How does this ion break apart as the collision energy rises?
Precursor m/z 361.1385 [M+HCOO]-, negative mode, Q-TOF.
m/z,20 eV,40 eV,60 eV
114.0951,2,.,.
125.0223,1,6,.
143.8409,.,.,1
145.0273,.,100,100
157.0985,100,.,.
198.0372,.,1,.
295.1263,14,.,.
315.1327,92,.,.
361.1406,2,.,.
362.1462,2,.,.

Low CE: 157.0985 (C7H13N2O2-) most intense. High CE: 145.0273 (C7H4F3-) most intense.
{"fragments": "315.1327 C15H18F3N2O2-; 295.1263 C15H17F2N2O2-; 157.0985 C7H13N2O2-; 145.0273 C7H4F3-", "formula": "C15H19F3N2O2", "smiles": "O=C(NCCc1cc(F)c(F)c(F)c1)N1CCCC(CO)C1"}
